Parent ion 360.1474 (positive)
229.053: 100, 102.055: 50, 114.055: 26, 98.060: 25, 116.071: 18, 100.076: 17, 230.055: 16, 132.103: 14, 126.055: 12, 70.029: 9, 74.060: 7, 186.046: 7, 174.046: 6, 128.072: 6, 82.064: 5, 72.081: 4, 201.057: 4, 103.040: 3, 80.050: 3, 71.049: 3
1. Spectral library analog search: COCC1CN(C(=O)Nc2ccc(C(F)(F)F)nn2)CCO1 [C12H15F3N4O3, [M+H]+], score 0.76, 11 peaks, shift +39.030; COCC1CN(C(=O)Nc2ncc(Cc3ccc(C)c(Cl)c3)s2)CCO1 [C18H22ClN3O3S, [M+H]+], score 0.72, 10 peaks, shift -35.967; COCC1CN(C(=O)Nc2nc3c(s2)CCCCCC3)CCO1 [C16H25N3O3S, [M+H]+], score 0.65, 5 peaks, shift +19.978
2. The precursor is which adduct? [M+H]+
3. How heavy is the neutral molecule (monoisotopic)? 359.1394
4. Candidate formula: C17H18FN5O3
5. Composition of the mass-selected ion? C17H19FN5O3+
6. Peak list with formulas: 229.053 C11H6FN4O+; 132.103 C6H14NO2+; 126.055 C6H8NO2+; 116.071 C5H10NO2+; 114.055 C5H8NO2+; 102.055 C4H8NO2+; 100.076 C5H10NO+; 98.060 C5H8NO+
7. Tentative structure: COCC1CN(C(=O)Nc2ccn(-c3cccc(F)c3C#N)n2)CCO1
8. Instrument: Bruker timsTOF Pro 2
9. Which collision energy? 40 eV
10. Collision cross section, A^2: 182.1
